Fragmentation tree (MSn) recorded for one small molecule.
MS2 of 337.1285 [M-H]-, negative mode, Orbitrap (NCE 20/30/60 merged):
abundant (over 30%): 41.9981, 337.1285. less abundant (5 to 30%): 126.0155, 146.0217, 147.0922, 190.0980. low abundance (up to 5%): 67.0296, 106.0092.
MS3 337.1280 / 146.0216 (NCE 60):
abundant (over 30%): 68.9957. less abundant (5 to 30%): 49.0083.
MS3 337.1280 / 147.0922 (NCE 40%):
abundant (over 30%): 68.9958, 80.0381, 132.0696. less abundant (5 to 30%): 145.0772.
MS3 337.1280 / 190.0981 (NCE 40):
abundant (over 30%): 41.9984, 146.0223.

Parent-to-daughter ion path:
C16H16F3N4O-, minus C10H13N3O gives C6H3F3N-
C16H16F3N4O-, minus C7H5F3N2O gives C9H11N2-
C16H16F3N4O-, minus C6H4F3N gives C10H12N3O-
1. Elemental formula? C16H17F3N4O
2. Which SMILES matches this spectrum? O=C(c1ncccc1C(F)(F)F)N1CCC(Cc2ncc[nH]2)CC1
